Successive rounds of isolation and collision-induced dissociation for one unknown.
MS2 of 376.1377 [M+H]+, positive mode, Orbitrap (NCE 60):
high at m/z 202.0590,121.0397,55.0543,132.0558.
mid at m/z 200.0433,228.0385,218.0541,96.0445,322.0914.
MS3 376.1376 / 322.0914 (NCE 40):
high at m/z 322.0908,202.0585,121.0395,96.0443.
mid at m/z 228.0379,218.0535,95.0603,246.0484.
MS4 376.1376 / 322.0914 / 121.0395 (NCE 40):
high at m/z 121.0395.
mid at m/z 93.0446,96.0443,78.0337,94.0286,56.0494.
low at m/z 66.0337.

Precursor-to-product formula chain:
C18H17F3N5O+, minus C4H6 gives C14H11F3N5O+, minus C8H6F3N3 gives C6H5N2O+
Q: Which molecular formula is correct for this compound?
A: C18H16F3N5O
Q: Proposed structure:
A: Cn1c(C(F)(F)F)nc2cncc(C(=O)N(CC3CC3)c3cccnc3)c21
